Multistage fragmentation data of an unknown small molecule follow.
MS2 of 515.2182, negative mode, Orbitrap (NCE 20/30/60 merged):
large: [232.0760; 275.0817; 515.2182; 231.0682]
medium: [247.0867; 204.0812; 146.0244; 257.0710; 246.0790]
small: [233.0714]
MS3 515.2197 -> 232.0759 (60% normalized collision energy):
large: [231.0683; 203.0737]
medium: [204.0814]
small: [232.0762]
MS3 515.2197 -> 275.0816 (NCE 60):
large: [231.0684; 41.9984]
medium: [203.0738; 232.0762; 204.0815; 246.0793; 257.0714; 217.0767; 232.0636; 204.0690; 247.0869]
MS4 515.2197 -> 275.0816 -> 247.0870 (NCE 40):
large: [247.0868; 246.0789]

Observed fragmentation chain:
C31H27N6O2- -(C15H17N5O)-> C16H10NO-
C31H27N6O2- -(C14H16N4)-> C17H11N2O2- -(CO)-> C16H11N2O-
- Adduct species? [M-H]-
- Formula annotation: C31H28N6O2
- Into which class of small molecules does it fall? Organoheterocyclic compounds > Isoindoles and derivatives > Isoindolines
- Can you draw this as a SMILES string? Cn1cnc(Cn2ccc3ccc(CNCc4[nH]c5ccccc5c4C4NC(=O)c5ccc(O)cc54)cc32)c1
